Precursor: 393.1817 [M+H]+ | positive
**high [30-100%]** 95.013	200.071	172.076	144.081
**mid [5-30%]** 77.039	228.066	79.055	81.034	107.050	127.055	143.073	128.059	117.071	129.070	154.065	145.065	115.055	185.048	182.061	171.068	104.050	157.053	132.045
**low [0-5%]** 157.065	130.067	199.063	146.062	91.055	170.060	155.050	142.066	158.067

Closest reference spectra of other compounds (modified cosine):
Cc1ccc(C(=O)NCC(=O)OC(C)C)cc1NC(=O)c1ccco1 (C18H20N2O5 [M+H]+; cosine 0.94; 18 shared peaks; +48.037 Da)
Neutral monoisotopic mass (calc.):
392.1736
Composition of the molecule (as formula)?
C23H24N2O4
Equivalents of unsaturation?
13
Which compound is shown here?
N-{5-[(5-tert-butyl-2-hydroxyphenyl)carbamoyl]-2-methylphenyl}furan-2-carboxamide
Identify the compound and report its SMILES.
Cc1ccc(C(=O)Nc2cc(C(C)(C)C)ccc2O)cc1NC(=O)c1ccco1
Instrument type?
Bruker timsTOF Pro 2
CE:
60 eV
Collision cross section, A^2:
205.2
